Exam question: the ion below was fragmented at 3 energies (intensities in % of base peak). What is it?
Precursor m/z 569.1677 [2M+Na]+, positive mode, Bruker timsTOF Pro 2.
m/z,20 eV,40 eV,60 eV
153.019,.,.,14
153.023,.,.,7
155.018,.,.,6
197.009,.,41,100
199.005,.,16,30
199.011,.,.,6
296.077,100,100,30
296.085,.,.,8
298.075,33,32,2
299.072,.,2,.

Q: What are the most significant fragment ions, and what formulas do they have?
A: 296.077 C11H16ClN3NaO3+; 153.019 C5H7ClN2Na+
Q: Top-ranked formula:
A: C11H16ClN3O3
Q: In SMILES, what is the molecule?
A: C(=O)(NC(C(=O)O)C(C)C)c1nn(C)c(C)c1Cl
